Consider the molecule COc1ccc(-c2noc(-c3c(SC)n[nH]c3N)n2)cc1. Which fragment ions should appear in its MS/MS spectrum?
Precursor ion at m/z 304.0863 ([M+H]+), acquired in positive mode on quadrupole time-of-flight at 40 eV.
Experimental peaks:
89.0179 15
108.0457 7
110.0356 6
114.0016 100
133.0404 10 C7H5N2O+
135.0309 17 C5H3N4O+
140.9997 20
147.0561 25 C8H7N2O+
148.0640 9
149.0714 9 C8H9N2O+
156.0234 98
174.0668 22
175.0509 10 C9H7N2O2+
215.0292 7
242.0680 31 C11H8N5O2+
272.0368 9 C12H8N4O2S+
